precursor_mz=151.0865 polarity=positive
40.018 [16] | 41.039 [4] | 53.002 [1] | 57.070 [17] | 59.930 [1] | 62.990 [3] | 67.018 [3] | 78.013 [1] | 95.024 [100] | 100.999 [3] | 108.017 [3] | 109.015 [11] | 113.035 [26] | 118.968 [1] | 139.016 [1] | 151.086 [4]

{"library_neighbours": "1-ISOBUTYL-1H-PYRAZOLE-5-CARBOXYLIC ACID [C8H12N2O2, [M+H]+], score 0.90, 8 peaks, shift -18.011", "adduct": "[M+H-H2O]+", "formula": "C8H12N2O2", "diagnostic_ions": "57.070 = butyl cation", "name": "1-ISOBUTYL-1H-PYRAZOLE-3-CARBOXYLIC ACID", "smiles": "CC(C)Cn1ccc(C(=O)O)n1", "instrument": "Orbitrap ID-X, MSn scans merged into one pseudo-MS2", "collision_energy": "NCE 20/30/40/60 merged"}
